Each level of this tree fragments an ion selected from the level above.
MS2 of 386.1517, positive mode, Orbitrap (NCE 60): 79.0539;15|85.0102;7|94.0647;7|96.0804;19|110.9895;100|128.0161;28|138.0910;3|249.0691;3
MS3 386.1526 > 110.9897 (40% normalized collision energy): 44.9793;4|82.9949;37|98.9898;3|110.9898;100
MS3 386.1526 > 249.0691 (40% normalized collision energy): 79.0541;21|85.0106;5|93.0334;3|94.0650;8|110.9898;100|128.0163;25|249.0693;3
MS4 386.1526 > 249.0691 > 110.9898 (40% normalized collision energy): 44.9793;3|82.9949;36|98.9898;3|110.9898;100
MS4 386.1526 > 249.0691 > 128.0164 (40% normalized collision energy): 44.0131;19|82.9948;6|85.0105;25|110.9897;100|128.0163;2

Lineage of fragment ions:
C20H24N3O3S+ -(C15H21N3O2)-> C5H3OS+
C20H24N3O3S+ -(C8H11NO)-> C12H13N2O2S+ -(C7H10N2O)-> C5H3OS+
C20H24N3O3S+ -(C8H11NO)-> C12H13N2O2S+ -(C7H7NO)-> C5H6NOS+
- Give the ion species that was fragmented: [M+H]+
- What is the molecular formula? C20H23N3O3S
- Proposed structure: COc1ccc(C)cc1NC(=O)N1CC2CC(NC(=O)c3cccs3)C1C2
